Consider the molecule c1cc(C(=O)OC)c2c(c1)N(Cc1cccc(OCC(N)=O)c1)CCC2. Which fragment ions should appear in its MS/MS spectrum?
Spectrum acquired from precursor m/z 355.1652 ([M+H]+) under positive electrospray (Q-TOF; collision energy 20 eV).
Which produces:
**Major (30-100%)** 323.1393 [C19H19N2O3+] 164.0713 [C9H10NO2+]
**Moderate (5-30%)** 190.0870 [C11H12NO2+] 278.1181 [C18H16NO2+] 355.1653 [C20H23N2O4+] 191.0940 [C11H13NO2+]
**Minor (0-5%)** 306.1121 [C19H16NO3+]
Collision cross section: 182.7
